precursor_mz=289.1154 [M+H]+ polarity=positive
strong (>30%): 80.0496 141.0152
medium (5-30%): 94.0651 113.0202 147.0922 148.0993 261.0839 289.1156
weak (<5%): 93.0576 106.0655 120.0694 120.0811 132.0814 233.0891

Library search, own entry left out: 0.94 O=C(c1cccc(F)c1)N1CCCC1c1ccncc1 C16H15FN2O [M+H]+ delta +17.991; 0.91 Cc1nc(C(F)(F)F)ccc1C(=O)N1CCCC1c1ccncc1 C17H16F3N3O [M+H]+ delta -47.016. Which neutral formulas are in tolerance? C13H15F3N2O2 (-1.5 ppm), C9H21ClN2O6 (-2.4 ppm), C16H14F2N2O (+2.4 ppm), C14H19F2O2P (-3.3 ppm), C6H12F4N8O (+3.8 ppm); 34 CHNOPSFCl formulas within 10 ppm. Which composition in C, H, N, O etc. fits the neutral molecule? C16H14F2N2O. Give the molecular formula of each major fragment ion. 141.0152 C7H3F2O+, 113.0202 C6H3F2+, 80.0496 C5H6N+. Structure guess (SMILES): C1CC(c2ccncc2)N(C(=O)c2cc(F)cc(F)c2)C1. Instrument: Bruker timsTOF Pro 2. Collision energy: 40 eV. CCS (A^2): 170.4.
